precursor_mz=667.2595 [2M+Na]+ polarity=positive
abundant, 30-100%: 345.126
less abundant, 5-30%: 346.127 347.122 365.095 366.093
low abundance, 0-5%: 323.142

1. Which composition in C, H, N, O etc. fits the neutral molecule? C16H22N2O3S
2. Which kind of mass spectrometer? Bruker timsTOF Pro 2
3. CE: 40 eV
4. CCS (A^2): 248.6
